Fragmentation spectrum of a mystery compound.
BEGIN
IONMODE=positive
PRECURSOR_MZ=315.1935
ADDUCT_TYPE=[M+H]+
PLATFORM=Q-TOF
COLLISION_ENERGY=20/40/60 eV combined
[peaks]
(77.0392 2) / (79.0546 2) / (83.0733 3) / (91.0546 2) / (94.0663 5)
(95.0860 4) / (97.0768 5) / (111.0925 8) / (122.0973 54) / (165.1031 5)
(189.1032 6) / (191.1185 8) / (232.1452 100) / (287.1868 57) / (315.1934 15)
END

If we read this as [M+H]+, the neutral should be 315.1935 - 1.0073 = 314.1862 Da.
Only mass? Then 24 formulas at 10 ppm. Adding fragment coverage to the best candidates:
C16H22N6O +2.3 ppm, 100%
C11H22F4N6 +6.4 ppm, 70%
C15H26N2O5 +6.5 ppm, 95%
We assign C16H22N6O, which fits the MS/MS peaks best (+2.3 ppm; RDBE = 9).
Taking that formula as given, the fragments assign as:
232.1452 C13H18N3O+, loss of C3H5N3
191.1185 C11H15N2O+, loss of C5H8N4
189.1032 C11H13N2O+, loss of C5H10N4
165.1031 C9H13N2O+, loss of C7H10N4
122.0973 C8H12N+, loss of C8H11N5O
Matched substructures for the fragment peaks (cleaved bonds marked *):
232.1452 *CN1CC2CCCC2(c2nnc(C3CC3)o2)C1
122.0973 *CN1CC2CCCC2(*)C1
What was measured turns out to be Cn1nncc1CN1CC2CCCC2(c2nnc(C3CC3)o2)C1, i.e. C16H22N6O.
